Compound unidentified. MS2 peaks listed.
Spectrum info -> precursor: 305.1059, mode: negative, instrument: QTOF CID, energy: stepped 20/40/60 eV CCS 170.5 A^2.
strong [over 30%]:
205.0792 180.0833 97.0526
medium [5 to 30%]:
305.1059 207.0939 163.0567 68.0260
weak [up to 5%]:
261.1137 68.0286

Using [M-H]-, the arithmetic 305.1059 + 1.0073 gives 306.1132 Da for M.
47 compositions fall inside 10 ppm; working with C14H15FN4O3 (+1.2 ppm; RDBE 9).
With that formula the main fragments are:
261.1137 C13H14FN4O-, loss of carbon dioxide (CO2)
180.0833 C10H11FNO-, loss of C4H3N3O2
163.0567 C10H8FO-, loss of C4H6N4O2
68.0260 C2H2N3-, loss of C12H12FNO3
Interpreted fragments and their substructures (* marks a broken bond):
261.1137 *Cn1cnc(NC(=O)CC(C)c2ccc(F)cc2)n1
180.0833 *NC(=O)CC(C)c1ccc(F)cc1
163.0567 *C(=O)CC(C)c1ccc(F)cc1
68.0260 *c1ncn(*)n1
Pretty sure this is CC(CC(=O)Nc1ncn(CC(=O)O)n1)c1ccc(F)cc1 - formula checks out as C14H15FN4O3.
WARNING: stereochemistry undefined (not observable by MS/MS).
